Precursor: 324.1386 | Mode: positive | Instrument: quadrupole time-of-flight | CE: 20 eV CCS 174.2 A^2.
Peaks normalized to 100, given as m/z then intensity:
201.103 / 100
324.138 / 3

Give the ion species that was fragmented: [M+H]+
Q: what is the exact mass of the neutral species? 323.1304
What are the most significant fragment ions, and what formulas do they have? 201.103 C12H13N2O+
Product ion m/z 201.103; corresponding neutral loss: C3H9NO2S
Composition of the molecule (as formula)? C15H21N3O3S
Give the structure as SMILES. CCCS(=O)(=O)NC(c1ccc(OC)cc1)c1nccn1C
